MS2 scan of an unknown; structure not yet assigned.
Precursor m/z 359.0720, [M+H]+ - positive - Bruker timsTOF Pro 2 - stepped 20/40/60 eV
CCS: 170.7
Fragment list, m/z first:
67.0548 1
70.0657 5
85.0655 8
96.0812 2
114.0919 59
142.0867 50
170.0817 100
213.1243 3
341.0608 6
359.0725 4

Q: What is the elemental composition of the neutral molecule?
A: C13H19BrN4O3
Q: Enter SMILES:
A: O=C(CN1CCCCC(O)C1=O)NCCn1cc(Br)cn1
Q: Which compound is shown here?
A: N-[2-(4-bromo-1H-pyrazol-1-yl)ethyl]-2-(3-hydroxy-2-oxoazepan-1-yl)acetamide
